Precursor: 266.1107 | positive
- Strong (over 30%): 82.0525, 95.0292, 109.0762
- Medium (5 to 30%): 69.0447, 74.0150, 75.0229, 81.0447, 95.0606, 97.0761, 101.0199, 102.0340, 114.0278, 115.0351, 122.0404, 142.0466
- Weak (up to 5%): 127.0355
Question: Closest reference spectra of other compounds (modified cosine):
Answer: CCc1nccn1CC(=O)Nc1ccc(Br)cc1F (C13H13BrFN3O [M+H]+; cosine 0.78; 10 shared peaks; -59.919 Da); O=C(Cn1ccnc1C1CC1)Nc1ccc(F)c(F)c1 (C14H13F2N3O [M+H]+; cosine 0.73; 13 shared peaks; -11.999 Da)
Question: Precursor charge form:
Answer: [M+H]+
Question: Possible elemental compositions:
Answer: C13H13F2N3O (+2.8 ppm), C10H20ClN3OS (+7.0 ppm), C6H10F3N9 (+8.7 ppm), C8H16FN5O2S (+9.6 ppm); 17 CHNOPSFCl formulas within 10 ppm
Question: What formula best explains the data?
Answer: C13H13F2N3O
Question: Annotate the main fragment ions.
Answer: 142.0466 C7H6F2N+, 109.0762 C6H9N2+, 97.0761 C5H9N2+, 95.0292 C6H4F+, 82.0525 C4H6N2+
Question: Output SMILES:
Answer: CCc1nccn1CC(=O)Nc1cc(F)ccc1F
Question: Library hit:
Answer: N-(2,5-difluorophenyl)-2-(2-ethyl-1H-imidazol-1-yl)acetamide
Question: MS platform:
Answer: Bruker timsTOF Pro 2
Question: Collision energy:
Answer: 60 eV
Question: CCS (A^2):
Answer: 160.3
